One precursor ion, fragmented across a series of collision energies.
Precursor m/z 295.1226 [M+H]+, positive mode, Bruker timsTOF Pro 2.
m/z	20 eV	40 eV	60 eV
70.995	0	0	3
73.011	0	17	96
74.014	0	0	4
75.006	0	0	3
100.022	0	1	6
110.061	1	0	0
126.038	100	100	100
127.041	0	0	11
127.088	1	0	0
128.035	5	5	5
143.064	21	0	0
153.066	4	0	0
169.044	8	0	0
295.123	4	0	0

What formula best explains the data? C13H18N4O2S
Structure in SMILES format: CCc1onc(C)c1NC(=O)NC(C)c1ncc(C)s1
